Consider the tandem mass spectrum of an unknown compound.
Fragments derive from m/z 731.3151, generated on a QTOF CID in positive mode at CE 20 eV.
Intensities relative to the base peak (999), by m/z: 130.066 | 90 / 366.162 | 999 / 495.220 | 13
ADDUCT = [2M+H]+
FORMULA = C21H20FN3O2
SMILES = CN(Cc1cc2ccccc2[nH]1)C(=O)C1CC(=O)N(c2ccc(F)cc2)C1
